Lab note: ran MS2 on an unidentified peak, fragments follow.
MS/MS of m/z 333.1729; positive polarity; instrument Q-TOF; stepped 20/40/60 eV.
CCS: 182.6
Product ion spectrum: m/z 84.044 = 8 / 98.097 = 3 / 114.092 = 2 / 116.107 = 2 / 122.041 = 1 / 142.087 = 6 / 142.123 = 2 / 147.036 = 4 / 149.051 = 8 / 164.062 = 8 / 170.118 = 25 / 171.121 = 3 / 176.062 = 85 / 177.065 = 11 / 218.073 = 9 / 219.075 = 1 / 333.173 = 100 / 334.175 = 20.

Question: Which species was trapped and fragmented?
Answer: [M+H]+
Question: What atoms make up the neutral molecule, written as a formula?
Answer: C17H21FN4O2
Question: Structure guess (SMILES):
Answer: CC1CN(C(=O)CCNc2ncnc3cccc(F)c23)CC(C)O1
Question: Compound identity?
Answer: 1-(2,6-dimethylmorpholin-4-yl)-3-[(5-fluoroquinazolin-4-yl)amino]propan-1-one
